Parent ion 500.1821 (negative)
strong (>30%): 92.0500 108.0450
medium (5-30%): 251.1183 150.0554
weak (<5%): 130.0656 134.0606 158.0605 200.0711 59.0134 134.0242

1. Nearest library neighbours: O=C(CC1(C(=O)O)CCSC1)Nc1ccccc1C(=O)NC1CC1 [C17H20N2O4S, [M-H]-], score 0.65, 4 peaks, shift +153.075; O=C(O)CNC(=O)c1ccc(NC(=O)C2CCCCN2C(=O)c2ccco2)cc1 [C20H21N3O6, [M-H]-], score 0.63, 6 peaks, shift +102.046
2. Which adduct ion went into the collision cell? [M+HCOO]-
3. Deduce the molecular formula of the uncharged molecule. C27H25N3O4
4. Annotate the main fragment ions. 251.1183 C16H15N2O-; 150.0554 C8H8NO2-; 108.0450 C6H6NO-; 92.0500 C6H6N-
5. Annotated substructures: amide; benzene ring
6. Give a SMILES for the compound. CC(=O)N1CC(C(=O)N2c3ccccc3CCC2C(=O)Nc2ccccc2)Oc2ccccc21
7. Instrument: Orbitrap ID-X
8. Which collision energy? 60% (normalized)
